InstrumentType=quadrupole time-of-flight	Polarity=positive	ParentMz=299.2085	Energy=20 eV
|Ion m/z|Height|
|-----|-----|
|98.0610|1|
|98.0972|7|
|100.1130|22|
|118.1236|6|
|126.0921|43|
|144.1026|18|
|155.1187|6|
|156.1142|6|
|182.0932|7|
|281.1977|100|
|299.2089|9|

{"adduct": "[M+H]+", "precursor_ion": "C14H27N4O3+", "fragments": "281.1977 C14H25N4O2+; 182.0932 C8H12N3O2+; 155.1187 C8H15N2O+; 144.1026 C7H14NO2+; 126.0921 C7H12NO+; 118.1236 C6H16NO+; 100.1130 C6H14N+; 98.0972 C6H12N+", "formula": "C14H26N4O3", "groups": "alcohol, urea", "smiles": "CCN(CC(C)(C)O)C(=O)NCc1noc(C(C)(C)C)n1"}
